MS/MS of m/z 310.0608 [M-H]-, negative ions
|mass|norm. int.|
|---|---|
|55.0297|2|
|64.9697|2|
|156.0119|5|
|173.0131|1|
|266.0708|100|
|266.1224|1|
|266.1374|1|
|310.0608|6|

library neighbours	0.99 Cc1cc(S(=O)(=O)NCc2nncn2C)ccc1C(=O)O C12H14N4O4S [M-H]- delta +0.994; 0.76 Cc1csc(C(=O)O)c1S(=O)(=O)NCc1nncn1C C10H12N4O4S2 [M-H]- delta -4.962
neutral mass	311.0688
candidate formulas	C10H15ClFN3O5 (-1.1 ppm), C14H10ClN7 (-1.8 ppm), C11H13N5O4S (-2.4 ppm), C11H19ClNO5P (-2.8 ppm), C11H10FN5O5 (+4.8 ppm); 32 CHNOPSFCl formulas within 5 ppm
formula	C11H13N5O4S
groups	carboxylic acid; sulfonamide; pyridine
smiles	Cc1ncc(S(=O)(=O)NCc2nncn2C)cc1C(=O)O
instrument	Orbitrap ID-X
collision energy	NCE 20
